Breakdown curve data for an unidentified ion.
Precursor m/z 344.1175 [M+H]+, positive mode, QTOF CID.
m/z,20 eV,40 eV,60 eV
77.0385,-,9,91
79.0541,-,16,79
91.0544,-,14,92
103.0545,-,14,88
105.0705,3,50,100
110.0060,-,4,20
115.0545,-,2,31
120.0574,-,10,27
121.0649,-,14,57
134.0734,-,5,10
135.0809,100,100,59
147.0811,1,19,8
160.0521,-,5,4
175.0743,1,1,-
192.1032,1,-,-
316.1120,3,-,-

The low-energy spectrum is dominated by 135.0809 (C9H11O+), the high-energy spectrum by 105.0705 (C8H9+).
FORMULA: C16H17N5O2S
SMILES: C(=O)(Cn1nnc(-c2cccs2)n1)NCCc1ccc(OC)cc1
